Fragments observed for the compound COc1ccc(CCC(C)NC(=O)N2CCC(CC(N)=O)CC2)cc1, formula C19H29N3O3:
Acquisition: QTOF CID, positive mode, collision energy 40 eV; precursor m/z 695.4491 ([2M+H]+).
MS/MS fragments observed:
348.229/100 = C19H30N3O3+
169.097/16 = C8H13N2O2+
143.118/69 = C7H15N2O+
126.092/17 = C7H12NO+
Ion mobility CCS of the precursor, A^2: 259.3
